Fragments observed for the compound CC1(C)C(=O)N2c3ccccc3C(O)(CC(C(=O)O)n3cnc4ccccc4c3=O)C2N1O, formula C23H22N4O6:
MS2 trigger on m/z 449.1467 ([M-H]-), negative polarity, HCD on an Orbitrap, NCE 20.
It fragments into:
Dominant (above 30% of base peak): 145.041 [C8H5N2O-]
Intermediate (5-30%): 215.082 [C12H11N2O2-], 241.098 [C14H13N2O2-], 304.108 [C18H14N3O2-], 449.146 [C23H21N4O6-]
Minor (below 5%): 102.056 [C4H8NO2-], 146.061 [C9H8NO-], 203.082 [C11H11N2O2-], 405.156 [C22H21N4O4-]
